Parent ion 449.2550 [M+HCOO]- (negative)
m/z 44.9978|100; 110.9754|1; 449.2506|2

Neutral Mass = 404.2563
Candidate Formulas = C15H30F2N10O (-1.0 ppm), C20H32F4N4 (+1.2 ppm), C24H36O5 (+1.3 ppm), C22H38F2O2S (+1.8 ppm); 20 CHNOPSFCl formulas within 5 ppm
Formula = C24H36O5
Class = Delta valerolactones
Np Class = Polyketides > Cyclic polyketides > Monacolins and Monacolin derivatives
Smiles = CCC(C)C(=O)OC1CC(C)C=C2C=CC(C)C(CCC3CC(O)CC(=O)O3)C21
Name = lovastatin
Reported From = Aspergillus terreus, Monascus ruber, Monascus purpureus and others
Instrument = Orbitrap ID-X
Collision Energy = 15% (normalized)
